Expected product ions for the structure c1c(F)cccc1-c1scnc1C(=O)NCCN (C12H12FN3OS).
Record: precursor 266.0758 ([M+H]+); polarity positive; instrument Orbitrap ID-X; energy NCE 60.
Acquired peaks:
mz_array = np.array([205.0237, 178.0126, 151.0014, 45.0335, 134.0402, 44.0495, 169.0122, 158.0062, 203.0280, 146.0403, 139.0015])
intensity_array = np.array([1.00, 0.27, 0.15, 0.15, 0.11, 0.06, 0.05, 0.05, 0.05, 0.05, 0.03])
label = ["C10H6FN2S+", "C9H5FNS+", "", "", "", "C2H6N+", "", "C9H4NS+", "C10H7N2OS+", "", ""]
